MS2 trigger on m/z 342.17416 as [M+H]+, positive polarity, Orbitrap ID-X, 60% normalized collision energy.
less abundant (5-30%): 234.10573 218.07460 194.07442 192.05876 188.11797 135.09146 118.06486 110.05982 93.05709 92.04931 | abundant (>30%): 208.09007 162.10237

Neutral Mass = 341.1674
Precursor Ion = C18H24N5S+
Fragments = 208.09007 C10H14N3S+; 192.05876 C9H10N3S+; 162.10237 C9H12N3+
Formula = C18H23N5S
Groups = tertiary amine, aniline nitrogen, thioether, pyridine, piperazine, pyrimidine
Smiles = CSc1nc(C2CC2)cc(N2CCN(Cc3ccccn3)CC2)n1
